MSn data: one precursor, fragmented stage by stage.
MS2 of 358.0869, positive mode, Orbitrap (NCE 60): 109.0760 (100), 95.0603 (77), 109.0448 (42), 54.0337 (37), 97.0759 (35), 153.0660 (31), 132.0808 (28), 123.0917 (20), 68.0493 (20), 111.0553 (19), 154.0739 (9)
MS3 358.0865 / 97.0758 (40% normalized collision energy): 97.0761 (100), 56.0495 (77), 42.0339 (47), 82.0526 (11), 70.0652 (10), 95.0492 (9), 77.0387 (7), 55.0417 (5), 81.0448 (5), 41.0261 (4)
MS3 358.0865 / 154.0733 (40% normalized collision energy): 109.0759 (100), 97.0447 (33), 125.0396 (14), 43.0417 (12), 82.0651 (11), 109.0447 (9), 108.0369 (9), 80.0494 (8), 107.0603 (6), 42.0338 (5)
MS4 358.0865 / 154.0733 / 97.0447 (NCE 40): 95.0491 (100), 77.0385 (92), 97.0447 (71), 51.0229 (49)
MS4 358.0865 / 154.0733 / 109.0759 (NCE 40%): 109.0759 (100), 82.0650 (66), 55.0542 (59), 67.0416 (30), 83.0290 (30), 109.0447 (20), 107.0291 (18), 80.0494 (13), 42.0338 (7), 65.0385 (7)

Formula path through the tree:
C14H17FN3O5S+, minus C9H8FNO5S gives C5H9N2+
adduct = [M+H]+
formula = C14H16FN3O5S
smiles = Cc1cnn(C)c1S(=O)(=O)NCC(Oc1ccc(F)cc1)C(=O)O
